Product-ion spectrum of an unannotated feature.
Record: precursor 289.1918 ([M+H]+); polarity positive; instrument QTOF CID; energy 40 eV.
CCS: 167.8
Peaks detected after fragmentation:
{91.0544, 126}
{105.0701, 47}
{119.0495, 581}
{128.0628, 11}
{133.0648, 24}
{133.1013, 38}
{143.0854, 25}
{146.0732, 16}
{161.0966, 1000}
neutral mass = 288.1838
precursor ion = C17H25N2O2+
formula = C17H24N2O2
rdbe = 7
smiles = CC1(C)Cc2cccc(CN3CCCC(C(N)=O)C3)c2O1
